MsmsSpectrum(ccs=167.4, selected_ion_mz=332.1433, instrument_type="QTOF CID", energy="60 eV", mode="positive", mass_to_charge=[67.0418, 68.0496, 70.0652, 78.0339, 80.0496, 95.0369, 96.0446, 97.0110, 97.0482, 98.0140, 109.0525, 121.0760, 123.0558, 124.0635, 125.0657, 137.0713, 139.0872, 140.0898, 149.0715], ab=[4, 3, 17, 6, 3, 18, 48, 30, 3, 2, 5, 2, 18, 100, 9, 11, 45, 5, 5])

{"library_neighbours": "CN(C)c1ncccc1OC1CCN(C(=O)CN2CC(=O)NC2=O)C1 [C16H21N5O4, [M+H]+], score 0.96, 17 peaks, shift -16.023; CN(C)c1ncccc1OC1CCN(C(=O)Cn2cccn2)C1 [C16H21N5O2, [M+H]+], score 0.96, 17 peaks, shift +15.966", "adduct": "[M+H]+", "formula": "C17H21N3O2S", "fragments": "139.0872 C7H11N2O+, 124.0635 C6H8N2O+, 96.0446 C5H6NO+", "diagnostic_ions": "70.0652 = pyrrolinium (proline/pyrrolidine immonium)", "smiles": "CN(C)c1ncccc1OC1CCN(C(=O)Cc2cccs2)C1"}
